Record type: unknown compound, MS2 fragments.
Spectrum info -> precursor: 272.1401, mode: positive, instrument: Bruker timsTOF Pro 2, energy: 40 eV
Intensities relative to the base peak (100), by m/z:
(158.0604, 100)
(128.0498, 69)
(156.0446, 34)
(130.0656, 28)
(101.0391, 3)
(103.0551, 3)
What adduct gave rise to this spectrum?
[M+H]+
State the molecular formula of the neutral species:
C15H17N3O2
Can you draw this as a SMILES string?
NCC1CN(C(=O)c2cccc3ncccc23)CCO1
